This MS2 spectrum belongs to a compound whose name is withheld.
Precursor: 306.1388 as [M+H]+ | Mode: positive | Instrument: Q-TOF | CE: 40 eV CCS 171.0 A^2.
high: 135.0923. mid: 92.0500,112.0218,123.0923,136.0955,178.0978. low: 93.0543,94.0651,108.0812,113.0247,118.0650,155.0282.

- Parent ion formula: C14H20N5OS+
- Which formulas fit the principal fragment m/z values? 178.0978 C9H12N3O+; 135.0923 C8H11N2+; 123.0923 C7H11N2+; 112.0218 C5H6NS+; 92.0500 C6H6N+
- The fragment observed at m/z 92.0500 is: C6H6N+
- What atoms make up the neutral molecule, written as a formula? C14H19N5OS
- What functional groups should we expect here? urea; pyridine; thiazole
- Canonical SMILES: Cc1cnc(CNC(=O)NCc2cccnc2N(C)C)s1
